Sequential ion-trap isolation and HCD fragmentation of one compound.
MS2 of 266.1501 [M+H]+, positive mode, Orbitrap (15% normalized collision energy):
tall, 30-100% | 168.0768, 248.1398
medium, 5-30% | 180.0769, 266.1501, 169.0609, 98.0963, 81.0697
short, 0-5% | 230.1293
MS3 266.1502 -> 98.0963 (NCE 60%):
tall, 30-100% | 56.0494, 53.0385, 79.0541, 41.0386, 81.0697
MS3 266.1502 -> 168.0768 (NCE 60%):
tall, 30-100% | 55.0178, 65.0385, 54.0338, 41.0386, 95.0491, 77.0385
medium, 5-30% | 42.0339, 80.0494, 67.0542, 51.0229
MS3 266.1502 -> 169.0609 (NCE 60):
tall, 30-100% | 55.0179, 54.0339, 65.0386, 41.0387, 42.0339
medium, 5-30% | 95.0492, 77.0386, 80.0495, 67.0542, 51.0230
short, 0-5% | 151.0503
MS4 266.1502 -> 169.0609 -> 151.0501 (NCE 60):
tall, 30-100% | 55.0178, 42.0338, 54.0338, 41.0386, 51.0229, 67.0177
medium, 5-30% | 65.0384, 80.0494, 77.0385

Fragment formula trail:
C13H20N3O3+ -(C7H8N2O3)-> C6H12N+
C13H20N3O3+ -(C6H10O)-> C7H10N3O2+
1. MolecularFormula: C13H19N3O3
2. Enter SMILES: Cc1n[nH]c(=O)c(C(=O)NCC2CCCC2O)c1C
